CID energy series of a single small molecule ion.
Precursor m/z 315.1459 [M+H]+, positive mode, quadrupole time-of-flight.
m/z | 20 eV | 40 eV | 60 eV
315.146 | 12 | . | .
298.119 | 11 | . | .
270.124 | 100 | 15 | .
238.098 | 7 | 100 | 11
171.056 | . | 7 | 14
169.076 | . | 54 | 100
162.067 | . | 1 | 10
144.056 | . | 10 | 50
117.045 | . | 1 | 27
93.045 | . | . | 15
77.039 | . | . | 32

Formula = C16H18N4O3
Smiles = COC1CC(C(N)=O)N(c2nccc(Oc3ccccc3)n2)C1
